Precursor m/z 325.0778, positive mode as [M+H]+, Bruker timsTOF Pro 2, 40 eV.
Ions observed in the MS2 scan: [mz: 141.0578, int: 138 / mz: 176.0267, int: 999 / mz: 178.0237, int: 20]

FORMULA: C15H17ClN2O2S
FRAGMENTS: 176.0267 C10H7ClN+; 141.0578 C10H7N+
SMILES: O=S1(=O)CCCC(NCc2c(Cl)ccc3cccnc23)C1
